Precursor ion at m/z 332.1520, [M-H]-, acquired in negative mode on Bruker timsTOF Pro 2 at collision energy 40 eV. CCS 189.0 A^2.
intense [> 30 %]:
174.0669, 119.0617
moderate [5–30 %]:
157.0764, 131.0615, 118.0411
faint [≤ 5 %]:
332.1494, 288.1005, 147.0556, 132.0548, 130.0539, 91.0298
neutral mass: 333.1590
formula: C19H19N5O
fragments: 174.0669 C9H8N3O-, 157.0764 C10H9N2-, 131.0615 C8H7N2-, 119.0617 C7H7N2-, 118.0411 C6H4N3-
rdbe: 13
name: 6-{[3-(1H-1,3-benzodiazol-2-yl)propyl]amino}-N-(prop-2-yn-1-yl)pyridine-3-carboxamide
smiles: C#CCNC(=O)c1ccc(NCCCc2nc3ccccc3[nH]2)nc1
